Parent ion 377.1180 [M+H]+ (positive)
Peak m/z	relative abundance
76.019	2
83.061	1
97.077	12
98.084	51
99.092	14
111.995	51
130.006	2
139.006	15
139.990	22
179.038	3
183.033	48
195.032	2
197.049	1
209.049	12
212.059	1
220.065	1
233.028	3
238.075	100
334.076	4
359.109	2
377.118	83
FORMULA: C18H18ClFN4O2
FRAGMENTS: 238.075 C11H13ClN3O+; 183.033 C8H8ClN2O+; 139.990 C6H3ClNO+; 111.995 C5H3ClN+; 98.084 C5H10N2+
SMILES: O=C(CN1CCN(C(=O)c2ccc(Cl)cn2)CC1)Nc1ccc(F)cc1
NAME: 2-[4-(5-chloropyridine-2-carbonyl)piperazin-1-yl]-N-(4-fluorophenyl)acetamide
INSTRUMENT: Bruker timsTOF Pro 2
COLLISION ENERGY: stepped 20/40/60 eV
CCS: 194.7
